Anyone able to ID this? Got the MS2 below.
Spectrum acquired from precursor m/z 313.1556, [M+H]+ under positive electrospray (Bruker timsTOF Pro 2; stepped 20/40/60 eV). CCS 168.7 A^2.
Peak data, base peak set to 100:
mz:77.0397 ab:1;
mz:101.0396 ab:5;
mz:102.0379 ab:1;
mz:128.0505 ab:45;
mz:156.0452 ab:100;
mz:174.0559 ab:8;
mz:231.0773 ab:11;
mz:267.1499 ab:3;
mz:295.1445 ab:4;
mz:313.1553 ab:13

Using [M+H]+, the arithmetic 313.1556 - 1.0073 gives 312.1483 Da for M.
Formula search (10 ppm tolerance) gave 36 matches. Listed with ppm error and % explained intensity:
C9H22FN6O3P +2.6 ppm, 97%
C18H20N2O3 +3.0 ppm, 99%
C8H18F2N8O3 +4.3 ppm, 97%
C16H17FN6 -5.0 ppm, 86%
C13H26F2N2S2 -7.1 ppm, 63%
Parsimony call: C18H20N2O3 (+3.0 ppm, RDBE 10) beats C8H18F2N8O3, which covers the fragments equally but needs more heteroatom kinds.
Given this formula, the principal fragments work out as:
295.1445 C18H19N2O2+, loss of water (H2O)
231.0773 C12H11N2O3+, loss of C6H10
156.0452 C10H6NO+, loss of C8H15NO2
128.0505 C9H6N+, loss of C9H15NO3
Substructure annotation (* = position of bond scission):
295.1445 *C(=O)CN(C(=O)c1cccc2cccnc12)C1CCCCC1
231.0773 *N(CC(=O)O)C(=O)c1cccc2cccnc12
156.0452 *C(=O)c1cccc2cccnc12
128.0505 *c1cccc2cccnc12
Answer: C18H20N2O3, n1cccc2cccc(C(=O)N(CC(=O)O)C3CCCCC3)c12
